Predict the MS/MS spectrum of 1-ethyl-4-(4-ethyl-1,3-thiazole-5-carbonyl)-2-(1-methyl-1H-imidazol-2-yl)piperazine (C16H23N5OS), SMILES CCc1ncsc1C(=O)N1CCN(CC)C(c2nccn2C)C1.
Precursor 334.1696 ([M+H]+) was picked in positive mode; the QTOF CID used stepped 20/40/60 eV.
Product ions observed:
m/z         intensité % attribution
===================================
83.0612     57          C4H7N2+
85.0114     15
97.0769     9           C5H9N2+
111.0924    18          C6H11N2+
112.0223    10          C5H6NS+
112.1001    34          C6H12N2+
140.0172    91          C6H6NOS+
225.1066    3           C11H17N2OS+
252.1175    100         C12H18N3OS+
334.1706    33          C16H24N5OS+
Collision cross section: 173.8
